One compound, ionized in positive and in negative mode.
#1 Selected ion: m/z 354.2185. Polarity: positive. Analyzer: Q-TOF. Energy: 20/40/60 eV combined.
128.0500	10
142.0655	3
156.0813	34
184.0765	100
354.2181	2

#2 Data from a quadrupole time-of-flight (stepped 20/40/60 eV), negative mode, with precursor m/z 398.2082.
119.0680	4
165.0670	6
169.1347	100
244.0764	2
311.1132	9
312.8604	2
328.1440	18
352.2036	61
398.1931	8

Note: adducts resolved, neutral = 353.2112 from 354.2185 as [M+H]+, 353.2100 from 398.2082 as [M+HCOO]-.
Assigned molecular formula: C21H27N3O2. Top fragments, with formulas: from the [M+HCOO]- precursor, 352.2036 C21H26N3O2-; 169.1347 C9H17N2O-; 165.0670 C8H9N2O2-. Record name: (3R)-N-(propan-2-yl)-1-[3-(quinolin-2-yl)propanoyl]piperidine-3-carboxamide. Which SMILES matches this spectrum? CC(C)NC(=O)C1CCCN(C(=O)CCc2ccc3ccccc3n2)C1.
